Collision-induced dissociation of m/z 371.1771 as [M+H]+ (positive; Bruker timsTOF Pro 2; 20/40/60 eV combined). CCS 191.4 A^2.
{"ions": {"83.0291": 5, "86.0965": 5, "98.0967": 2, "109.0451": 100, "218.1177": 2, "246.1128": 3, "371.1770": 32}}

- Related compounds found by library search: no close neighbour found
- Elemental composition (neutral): C21H23FN2O3
- Does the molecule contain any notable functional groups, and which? amide; benzene ring; piperidine; aryl fluoride
- Resolved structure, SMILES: O=C(COc1ccccc1C(=O)N1CCCCC1)NCc1ccc(F)cc1
